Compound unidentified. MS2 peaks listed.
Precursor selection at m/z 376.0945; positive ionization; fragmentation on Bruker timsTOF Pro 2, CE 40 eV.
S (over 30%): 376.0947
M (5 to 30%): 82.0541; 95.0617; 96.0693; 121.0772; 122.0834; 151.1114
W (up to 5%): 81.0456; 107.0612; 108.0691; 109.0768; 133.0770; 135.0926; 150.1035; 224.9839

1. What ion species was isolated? [M+H]+
2. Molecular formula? C15H16F3N3O3S
3. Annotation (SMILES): O=S(=O)(NCC1CCc2nccn2C1)c1ccccc1OC(F)(F)F
